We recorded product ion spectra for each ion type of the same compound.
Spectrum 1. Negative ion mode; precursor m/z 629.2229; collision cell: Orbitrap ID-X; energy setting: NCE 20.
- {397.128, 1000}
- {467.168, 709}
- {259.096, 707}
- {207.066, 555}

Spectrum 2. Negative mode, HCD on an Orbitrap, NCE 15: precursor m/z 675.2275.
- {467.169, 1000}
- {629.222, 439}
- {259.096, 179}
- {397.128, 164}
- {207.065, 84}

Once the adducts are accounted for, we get 630.2302 from 629.2229 as [M-H]-, 630.2293 from 675.2275 as [M+HCOO]-.
Question: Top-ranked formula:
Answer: C32H38O13
Question: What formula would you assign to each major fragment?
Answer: from the [M-H]- precursor, 467.168 C26H27O8-; 397.128 C22H21O7-; 259.096 C15H15O4-; 207.066 C11H11O4-
Question: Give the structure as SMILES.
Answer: CC=C1C(OC2OC(CO)C(O)C(O)C2O)OC=C(C(=O)OCCc2ccc(O)cc2)C1CC(=O)OCCc1ccc(O)cc1
